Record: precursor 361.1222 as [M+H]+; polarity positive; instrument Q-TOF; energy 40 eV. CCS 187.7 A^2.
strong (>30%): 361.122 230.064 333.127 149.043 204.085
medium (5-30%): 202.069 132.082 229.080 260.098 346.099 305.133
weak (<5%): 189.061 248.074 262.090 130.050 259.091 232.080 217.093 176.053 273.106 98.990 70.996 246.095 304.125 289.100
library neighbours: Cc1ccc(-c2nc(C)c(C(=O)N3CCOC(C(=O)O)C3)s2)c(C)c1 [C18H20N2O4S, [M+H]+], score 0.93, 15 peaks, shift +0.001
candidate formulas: C12H26Cl2N4O2S (-1.2 ppm), C12H19F3N2O7 (+1.4 ppm), C18H20N2O4S (+1.5 ppm), C13H18ClF5N4 (+2.5 ppm), C14H24F3O3PS (+3.7 ppm); 108 CHNOPSFCl formulas within 10 ppm
formula: C18H20N2O4S
fragments: 333.127 C17H21N2O3S+, 230.064 C13H12NOS+, 229.080 C13H13N2S+, 204.085 C12H14NS+, 202.069 C12H12NS+
groups: carboxylic acid, amide, benzene ring, morpholine, thiazole
smiles: CCc1ccc(-c2nc(C)c(C(=O)N3CCOC(C(=O)O)C3)s2)cc1
